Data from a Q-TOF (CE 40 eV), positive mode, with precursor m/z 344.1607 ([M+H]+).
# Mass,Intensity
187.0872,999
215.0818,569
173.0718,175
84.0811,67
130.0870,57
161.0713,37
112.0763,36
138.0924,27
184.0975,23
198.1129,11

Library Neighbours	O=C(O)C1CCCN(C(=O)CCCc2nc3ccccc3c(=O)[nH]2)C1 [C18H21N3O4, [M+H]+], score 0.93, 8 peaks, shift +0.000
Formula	C18H21N3O4
Fragments	215.0818 C12H11N2O2+, 187.0872 C11H11N2O+, 173.0718 C10H9N2O+, 161.0713 C9H9N2O+, 130.0870 C6H12NO2+, 112.0763 C6H10NO+, 84.0811 C5H10N+
Smiles	CC1(C(=O)O)CCN(C(=O)CCCc2nc3ccccc3c(=O)[nH]2)C1
